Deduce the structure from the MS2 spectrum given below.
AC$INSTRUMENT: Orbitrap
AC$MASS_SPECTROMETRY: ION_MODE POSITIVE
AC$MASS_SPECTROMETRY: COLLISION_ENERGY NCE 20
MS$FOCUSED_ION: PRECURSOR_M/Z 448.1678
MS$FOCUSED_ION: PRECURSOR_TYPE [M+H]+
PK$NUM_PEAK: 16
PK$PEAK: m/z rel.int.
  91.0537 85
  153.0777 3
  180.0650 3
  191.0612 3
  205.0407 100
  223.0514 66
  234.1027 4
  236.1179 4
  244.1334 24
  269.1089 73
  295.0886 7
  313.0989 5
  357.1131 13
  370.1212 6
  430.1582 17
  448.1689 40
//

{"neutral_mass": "447.1594", "fragments": "430.1582 C25H21FN3O3+, 295.0886 C17H12FN2O2+, 269.1089 C16H14FN2O+", "neutral_losses": "H2O (water) to 430.1582", "formula": "C25H22FN3O4", "groups": "amide; methoxy; benzene ring; pyrazole; aryl fluoride", "smiles": "COc1ccc(OC)c(NC(=O)c2nn(-c3ccc(F)cc3)cc2OCc2ccccc2)c1"}
